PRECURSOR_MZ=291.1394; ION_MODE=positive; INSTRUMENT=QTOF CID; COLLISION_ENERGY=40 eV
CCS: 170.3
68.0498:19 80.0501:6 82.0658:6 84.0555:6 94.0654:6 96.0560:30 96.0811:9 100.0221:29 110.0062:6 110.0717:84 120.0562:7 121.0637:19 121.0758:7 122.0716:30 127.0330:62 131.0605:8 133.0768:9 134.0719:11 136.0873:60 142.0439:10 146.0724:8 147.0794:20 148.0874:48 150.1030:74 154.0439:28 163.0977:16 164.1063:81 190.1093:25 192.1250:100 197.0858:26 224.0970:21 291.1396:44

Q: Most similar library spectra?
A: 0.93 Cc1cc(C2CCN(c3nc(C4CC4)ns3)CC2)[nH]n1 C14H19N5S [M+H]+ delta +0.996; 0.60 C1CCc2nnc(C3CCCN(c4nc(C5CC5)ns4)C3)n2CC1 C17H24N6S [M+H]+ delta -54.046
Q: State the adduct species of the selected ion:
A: [M+H]+
Q: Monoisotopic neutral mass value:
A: 290.1314
Q: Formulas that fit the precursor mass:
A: C13H18N6S (+2.6 ppm), C12H23ClN4S (-3.7 ppm), C12H22N2O4S (+7.2 ppm); 25 CHNOPSFCl formulas within 10 ppm
Q: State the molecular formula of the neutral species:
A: C13H18N6S
Q: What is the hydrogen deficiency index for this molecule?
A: 8
Q: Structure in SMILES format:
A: C1(c2nsc(N3CCC(c4cc(N)[nH]n4)CC3)n2)CC1
